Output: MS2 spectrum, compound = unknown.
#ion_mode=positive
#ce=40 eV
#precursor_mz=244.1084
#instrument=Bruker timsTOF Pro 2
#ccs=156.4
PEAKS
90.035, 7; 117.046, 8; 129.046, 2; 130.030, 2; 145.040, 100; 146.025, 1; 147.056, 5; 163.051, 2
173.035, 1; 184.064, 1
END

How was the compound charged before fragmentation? [M+H]+. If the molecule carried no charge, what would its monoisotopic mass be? 243.1008. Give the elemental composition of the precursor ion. C13H14N3O2+. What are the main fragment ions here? 147.056 C8H7N2O+; 145.040 C8H5N2O+; 117.046 C7H5N2+. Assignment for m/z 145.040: C8H5N2O+. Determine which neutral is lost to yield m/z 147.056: C5H7NO. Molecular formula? C13H13N3O2. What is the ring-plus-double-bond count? 9. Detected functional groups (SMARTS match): amide; benzene ring; pyrimidine. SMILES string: O=C(NCC1CC1)c1nc2ccccc2c(=O)[nH]1.
